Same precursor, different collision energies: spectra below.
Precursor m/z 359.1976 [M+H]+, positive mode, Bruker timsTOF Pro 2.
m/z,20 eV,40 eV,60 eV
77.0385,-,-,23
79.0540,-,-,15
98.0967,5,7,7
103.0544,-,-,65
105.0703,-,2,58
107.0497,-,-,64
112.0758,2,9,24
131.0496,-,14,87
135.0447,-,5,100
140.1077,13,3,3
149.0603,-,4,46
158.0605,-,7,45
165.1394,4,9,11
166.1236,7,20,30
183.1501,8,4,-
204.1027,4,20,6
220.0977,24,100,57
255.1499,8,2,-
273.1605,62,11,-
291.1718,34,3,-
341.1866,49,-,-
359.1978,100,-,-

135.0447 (C8H7O2+) becomes the base peak at high energy, while 359.1978 (C20H27N2O4+) holds that role at low energy.
- Which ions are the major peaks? 341.1866 C20H25N2O3+; 291.1718 C16H23N2O3+; 273.1605 C16H21N2O2+; 220.0977 C12H14NO3+; 204.1027 C12H14NO2+; 166.1236 C10H16NO+; 165.1394 C10H17N2+; 158.0605 C10H8NO+
- Formula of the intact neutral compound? C20H26N2O4
- Best-matching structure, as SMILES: CC1(C)CN(C(=O)C2CC2)CCN1C(=O)CCc1ccc(C(=O)O)cc1
